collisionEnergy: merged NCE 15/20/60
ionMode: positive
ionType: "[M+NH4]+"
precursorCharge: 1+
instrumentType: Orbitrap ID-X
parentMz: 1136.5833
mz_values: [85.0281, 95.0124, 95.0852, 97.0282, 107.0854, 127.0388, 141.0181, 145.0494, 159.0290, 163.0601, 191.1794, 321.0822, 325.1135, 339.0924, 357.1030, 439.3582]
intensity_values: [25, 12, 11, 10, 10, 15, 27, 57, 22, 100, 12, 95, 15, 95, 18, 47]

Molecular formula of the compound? C54H86O24. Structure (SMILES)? CC1(C)CCC2(C(=O)OC3OC(CO)C(O)C(O)C3O)CCC3(C)C(=CCC4C5(C)CCC(OC6OC(C(=O)O)C(OC7OC(CO)C(O)C(O)C7O)C(OC7OC(CO)C(O)C(O)C7O)C6O)C(C)(C)C5CCC43C)C2C1.
